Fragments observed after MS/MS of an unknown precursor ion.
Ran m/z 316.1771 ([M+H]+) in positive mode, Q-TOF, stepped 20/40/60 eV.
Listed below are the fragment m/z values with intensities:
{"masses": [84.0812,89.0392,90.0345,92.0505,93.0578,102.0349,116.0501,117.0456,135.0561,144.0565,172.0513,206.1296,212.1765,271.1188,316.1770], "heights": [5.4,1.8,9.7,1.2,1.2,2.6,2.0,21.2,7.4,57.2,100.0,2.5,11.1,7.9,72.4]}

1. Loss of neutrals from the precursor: C2H7N (dimethylamine or ethylamine) to 271.1188
2. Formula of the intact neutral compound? C16H21N5O2
3. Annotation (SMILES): n1cnc(-c2ccc(C(=O)N3CCOC(CN(C)C)C3)cc2)[nH]1
4. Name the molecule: dimethyl({4-[4-(1H-1,2,4-triazol-5-yl)benzoyl]morpholin-2-yl}methyl)amine
